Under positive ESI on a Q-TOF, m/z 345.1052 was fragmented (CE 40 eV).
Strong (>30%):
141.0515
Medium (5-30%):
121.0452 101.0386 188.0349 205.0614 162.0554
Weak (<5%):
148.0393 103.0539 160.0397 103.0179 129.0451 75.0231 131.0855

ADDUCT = [M+H]+
NEUTRAL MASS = 344.0972
CANDIDATE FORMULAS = C18H14F2N2O3 (+2.0 ppm), C13H20F4N2S2 (-7.2 ppm), C17H22Cl2O3 (+9.7 ppm); 94 CHNOPSFCl formulas within 10 ppm
FORMULA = C18H14F2N2O3
PRECURSOR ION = C18H15F2N2O3+
GROUPS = amide; imide; benzene ring; aryl fluoride
SMILES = CC(NC(=O)c1ccc2c(c1)C(=O)N(C)C2=O)c1ccc(F)cc1F
